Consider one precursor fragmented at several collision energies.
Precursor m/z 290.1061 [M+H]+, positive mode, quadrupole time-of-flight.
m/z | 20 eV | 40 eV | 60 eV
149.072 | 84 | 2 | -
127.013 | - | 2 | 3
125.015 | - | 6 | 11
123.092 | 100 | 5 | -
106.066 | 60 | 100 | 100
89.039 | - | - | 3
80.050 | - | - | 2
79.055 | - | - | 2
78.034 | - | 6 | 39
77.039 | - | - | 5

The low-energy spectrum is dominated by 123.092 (C7H11N2+), the high-energy spectrum by 106.066 (C7H8N+).
{"fragments": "149.072 C8H9N2O+; 125.015 C7H6Cl+; 123.092 C7H11N2+; 106.066 C7H8N+; 78.034 C5H4N+", "formula": "C15H16ClN3O", "smiles": "CC(NC(=O)NCc1ccc(Cl)cc1)c1ccccn1"}
